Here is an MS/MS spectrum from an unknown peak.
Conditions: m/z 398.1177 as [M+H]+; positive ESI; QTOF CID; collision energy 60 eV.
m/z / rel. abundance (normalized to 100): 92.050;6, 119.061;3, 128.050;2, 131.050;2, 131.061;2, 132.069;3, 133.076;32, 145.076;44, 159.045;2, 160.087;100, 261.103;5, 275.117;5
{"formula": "C20H19N3O4S", "smiles": "c1(CS(C)(=O)=O)c(C(=O)NCc2nc3ccccc3n2C)oc2ccccc12"}
